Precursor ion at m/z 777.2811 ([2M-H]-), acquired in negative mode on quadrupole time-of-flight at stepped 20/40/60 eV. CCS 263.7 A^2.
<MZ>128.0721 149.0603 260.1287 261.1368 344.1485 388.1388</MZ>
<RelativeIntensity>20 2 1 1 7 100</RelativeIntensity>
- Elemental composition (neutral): C18H22F3NO5
- PRECURSOR_FORMULA: C36H43F6N2O10-
- What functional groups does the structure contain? carboxylic acid, amide, methoxy, benzene ring, piperidine, trifluoromethyl
- Deduced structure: COc1cc(CCC(=O)N2CCCC(C(=O)O)C2)ccc1OCC(F)(F)F
